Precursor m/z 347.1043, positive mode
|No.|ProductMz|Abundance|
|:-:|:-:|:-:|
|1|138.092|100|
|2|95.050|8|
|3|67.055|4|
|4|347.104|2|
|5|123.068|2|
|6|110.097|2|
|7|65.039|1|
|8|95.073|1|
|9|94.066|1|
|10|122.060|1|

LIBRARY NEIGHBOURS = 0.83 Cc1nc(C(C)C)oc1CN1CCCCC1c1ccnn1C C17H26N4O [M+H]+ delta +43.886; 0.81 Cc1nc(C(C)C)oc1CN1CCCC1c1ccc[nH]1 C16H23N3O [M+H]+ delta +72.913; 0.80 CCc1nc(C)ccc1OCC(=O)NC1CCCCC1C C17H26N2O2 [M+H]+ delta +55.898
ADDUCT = [M+H]+
NEUTRAL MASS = 346.0963
FORMULA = C15H17F3N2O2S
FRAGMENTS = 95.050 C6H7O+, 67.055 C5H7+
SMILES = CC(C)C#CC(=O)NCCN=S(=O)(c1ccccc1)C(F)(F)F
INSTRUMENT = Bruker timsTOF Pro 2
COLLISION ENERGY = 20/40/60 eV combined
CCS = 177.8
